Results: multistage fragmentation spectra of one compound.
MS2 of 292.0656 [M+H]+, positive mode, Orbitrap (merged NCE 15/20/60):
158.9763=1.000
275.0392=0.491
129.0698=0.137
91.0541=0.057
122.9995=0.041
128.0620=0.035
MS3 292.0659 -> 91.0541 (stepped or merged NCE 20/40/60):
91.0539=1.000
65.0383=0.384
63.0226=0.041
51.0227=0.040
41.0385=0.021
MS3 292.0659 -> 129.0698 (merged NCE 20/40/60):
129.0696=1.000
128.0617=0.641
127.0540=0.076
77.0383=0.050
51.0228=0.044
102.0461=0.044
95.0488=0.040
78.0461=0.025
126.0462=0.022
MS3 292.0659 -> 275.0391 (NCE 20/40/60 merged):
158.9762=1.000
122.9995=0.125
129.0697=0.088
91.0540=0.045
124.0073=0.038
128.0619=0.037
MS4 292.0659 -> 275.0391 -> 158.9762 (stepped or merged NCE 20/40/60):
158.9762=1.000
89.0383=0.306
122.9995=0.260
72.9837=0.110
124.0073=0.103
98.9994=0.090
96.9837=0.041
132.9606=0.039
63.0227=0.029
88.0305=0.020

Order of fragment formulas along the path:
C16H16Cl2N+ -(C9H9Cl2N)-> C7H7+
C16H16Cl2N+ -(C6H7Cl2N)-> C10H9+
C16H16Cl2N+ -(H3N)-> C16H13Cl2+ -(C9H8)-> C7H5Cl2+
Formula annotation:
C16H15Cl2N
Class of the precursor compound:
Benzenoids > Tetralins
Which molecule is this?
Dasotraline
Write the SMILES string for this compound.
NC1CCC(c2ccc(Cl)c(Cl)c2)c2ccccc21
